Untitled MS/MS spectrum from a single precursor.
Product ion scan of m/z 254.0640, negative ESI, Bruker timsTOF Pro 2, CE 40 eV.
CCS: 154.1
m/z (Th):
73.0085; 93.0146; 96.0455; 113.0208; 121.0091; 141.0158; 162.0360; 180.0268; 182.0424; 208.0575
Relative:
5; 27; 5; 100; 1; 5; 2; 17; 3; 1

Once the [M-H]- adduct is accounted for, M = 254.0640 + 1.0073 = 255.0713 Da.
Formula: C12H11F2NO3, +2.3 ppm, RDBE 7 (one of 17 candidates at 10 ppm).
Fragment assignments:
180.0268 C9H4F2NO-, loss of C3H6O2
141.0158 C7H3F2O-, loss of C5H7NO2
113.0208 C6H3F2-, loss of C6H7NO3
96.0455 C5H6NO-, loss of C7H4F2O2
93.0146 C6H2F-, loss of C6H8FNO3
73.0085 C6H-, loss of C6H9F2NO3
Interpreted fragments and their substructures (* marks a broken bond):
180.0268 *CCN(*)C(=O)c1ccc(F)c(F)c1
141.0158 *C(=O)c1ccc(F)c(F)c1
113.0208 *c1ccc(F)c(F)c1
Everything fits O=C(O)C1CCCN1C(=O)c1ccc(F)c(F)c1, a C12H11F2NO3 molecule.
